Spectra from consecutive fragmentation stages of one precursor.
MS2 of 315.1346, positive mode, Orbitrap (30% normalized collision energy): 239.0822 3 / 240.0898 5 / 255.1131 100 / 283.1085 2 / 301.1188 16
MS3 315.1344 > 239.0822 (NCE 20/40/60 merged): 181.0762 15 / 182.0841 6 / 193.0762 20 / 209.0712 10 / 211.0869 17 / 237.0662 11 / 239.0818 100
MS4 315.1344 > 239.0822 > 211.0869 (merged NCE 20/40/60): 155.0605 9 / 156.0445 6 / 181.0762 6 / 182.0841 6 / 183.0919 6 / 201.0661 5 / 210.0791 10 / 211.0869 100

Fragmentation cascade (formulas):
C17H19N2O4+ -(C3H8O2)-> C14H11N2O2+ -(CO)-> C13H11N2O+
{"adduct": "[M+H]+", "formula": "C17H18N2O4", "smiles": "CCc1c(C(=O)OC)ncc2[nH]c3cc(OC)c(OC)cc3c12", "name": "DMCM"}
